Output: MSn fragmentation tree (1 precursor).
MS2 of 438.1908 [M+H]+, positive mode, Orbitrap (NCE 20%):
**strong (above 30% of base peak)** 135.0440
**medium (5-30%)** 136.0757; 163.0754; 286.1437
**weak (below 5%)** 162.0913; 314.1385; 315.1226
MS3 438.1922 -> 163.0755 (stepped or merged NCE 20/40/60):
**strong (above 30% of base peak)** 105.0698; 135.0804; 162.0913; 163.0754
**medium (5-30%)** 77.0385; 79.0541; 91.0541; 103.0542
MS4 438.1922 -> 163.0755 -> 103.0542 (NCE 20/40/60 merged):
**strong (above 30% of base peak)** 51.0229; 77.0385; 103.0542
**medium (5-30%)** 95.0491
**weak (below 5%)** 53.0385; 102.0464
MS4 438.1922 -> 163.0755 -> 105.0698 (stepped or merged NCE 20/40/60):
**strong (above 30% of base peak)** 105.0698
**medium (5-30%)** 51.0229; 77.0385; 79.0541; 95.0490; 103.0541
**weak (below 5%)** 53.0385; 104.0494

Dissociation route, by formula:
C25H28NO6+ -(C15H17NO4)-> C10H11O2+ -(C2H4O2)-> C8H7+
C25H28NO6+ -(C15H17NO4)-> C10H11O2+ -(C2H2O2)-> C8H9+
Q: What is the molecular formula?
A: C25H27NO6
Q: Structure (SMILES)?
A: COc1ccc(OCC(O)CN(C(=O)c2ccc(OC)cc2)c2ccc(OC)cc2)cc1
